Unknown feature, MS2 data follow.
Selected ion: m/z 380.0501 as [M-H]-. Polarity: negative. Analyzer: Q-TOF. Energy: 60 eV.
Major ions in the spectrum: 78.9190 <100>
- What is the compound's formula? C17H20BrNO4
- Top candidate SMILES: O=C(O)C1CN(C(=O)C(OC)C2CC2)CC1c1ccc(Br)cc1
